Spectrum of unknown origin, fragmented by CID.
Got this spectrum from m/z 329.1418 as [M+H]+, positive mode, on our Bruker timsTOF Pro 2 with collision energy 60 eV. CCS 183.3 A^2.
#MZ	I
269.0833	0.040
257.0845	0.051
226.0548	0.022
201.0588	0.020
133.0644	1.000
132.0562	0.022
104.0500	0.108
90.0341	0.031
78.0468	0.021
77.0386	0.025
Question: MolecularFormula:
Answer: C17H17FN4O2
Question: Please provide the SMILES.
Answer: CCCOc1cc(F)ccc1NC(=O)c1ccc2c(c1)nnn2C
